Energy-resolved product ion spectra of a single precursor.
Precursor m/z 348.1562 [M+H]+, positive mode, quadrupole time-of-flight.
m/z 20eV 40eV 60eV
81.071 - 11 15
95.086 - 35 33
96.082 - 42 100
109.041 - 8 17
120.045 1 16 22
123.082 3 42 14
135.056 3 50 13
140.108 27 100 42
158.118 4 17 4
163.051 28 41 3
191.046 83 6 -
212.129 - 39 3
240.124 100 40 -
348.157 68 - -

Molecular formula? C17H21N3O5. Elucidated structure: O=C(O)CCC1CCCN(C(=O)CCc2nc(-c3ccoc3)no2)C1. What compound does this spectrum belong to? 3-(1-{3-[3-(furan-3-yl)-1,2,4-oxadiazol-5-yl]propanoyl}piperidin-3-yl)propanoic acid.
